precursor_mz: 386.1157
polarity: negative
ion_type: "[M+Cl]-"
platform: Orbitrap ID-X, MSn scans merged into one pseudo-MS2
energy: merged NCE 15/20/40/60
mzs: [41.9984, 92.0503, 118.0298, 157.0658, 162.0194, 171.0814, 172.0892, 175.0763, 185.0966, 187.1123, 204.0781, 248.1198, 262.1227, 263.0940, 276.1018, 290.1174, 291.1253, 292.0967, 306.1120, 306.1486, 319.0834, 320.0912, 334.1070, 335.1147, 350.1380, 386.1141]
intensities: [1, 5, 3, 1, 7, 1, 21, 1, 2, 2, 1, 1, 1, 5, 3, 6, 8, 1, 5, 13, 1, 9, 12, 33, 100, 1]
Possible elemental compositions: C21H21NO4 (-2.2 ppm), C14H21N7O2S (-4.1 ppm), C16H24F3NO2S (-4.8 ppm); 32 CHNOPSFCl formulas within 5 ppm
What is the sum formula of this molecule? C21H21NO4
Total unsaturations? 12
Does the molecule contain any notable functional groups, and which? carboxylic acid, amide, ketone, benzene ring
Identify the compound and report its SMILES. CC1(C)C(=O)C(C)(C)c2cc(C(=O)Nc3ccc(C(=O)O)cc3)ccc21
